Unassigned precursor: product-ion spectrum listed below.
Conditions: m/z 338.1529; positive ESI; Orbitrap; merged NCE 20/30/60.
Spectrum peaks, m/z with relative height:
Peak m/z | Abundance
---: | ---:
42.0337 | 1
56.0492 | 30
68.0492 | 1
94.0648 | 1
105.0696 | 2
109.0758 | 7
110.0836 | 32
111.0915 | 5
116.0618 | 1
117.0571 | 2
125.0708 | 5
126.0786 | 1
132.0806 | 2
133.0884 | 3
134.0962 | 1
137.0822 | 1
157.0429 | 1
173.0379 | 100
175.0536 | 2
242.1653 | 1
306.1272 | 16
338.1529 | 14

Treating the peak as [M+H]+ leaves a neutral of 338.1529 - 1.0073 = 337.1456 Da.
Taking C16H23N3O3S from the 23 candidates at 5 ppm (-1.2 ppm error, RDBE 7).
Fragments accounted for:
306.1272 C15H20N3O2S+, loss of methanol (CH4O)
173.0379 C6H9N2O2S+, loss of C10H15NO
110.0836 C6H10N2+, loss of C10H14NO3S
109.0758 C6H9N2+, loss of C10H15NO3S
56.0492 C3H6N+, loss of C13H18N2O3S
Product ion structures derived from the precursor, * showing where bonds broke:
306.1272 *C(CNS(=O)(=O)c1c(C)nn(C)c1C)c1ccccc1C
173.0379 *S(=O)(=O)c1c(C)nn(C)c1C
110.0836 *c1c(C)nn(C)c1C
109.0758 *c1c(C)nn(C)c1C
With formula C16H23N3O3S, the structure that explains the spectrum is COC(CNS(=O)(=O)c1c(C)nn(C)c1C)c1ccccc1C.
Any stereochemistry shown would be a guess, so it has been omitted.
